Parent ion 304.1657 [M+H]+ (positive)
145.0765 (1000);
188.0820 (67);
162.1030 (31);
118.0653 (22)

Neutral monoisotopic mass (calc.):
303.1583
Neutral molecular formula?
C16H21N3O3
What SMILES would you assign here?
Cc1ccc2[nH]c(CNC(=O)C(C(=O)O)C(C)(C)C)nc2c1
Instrument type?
Bruker timsTOF Pro 2
Collision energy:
40 eV
CCS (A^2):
176.5
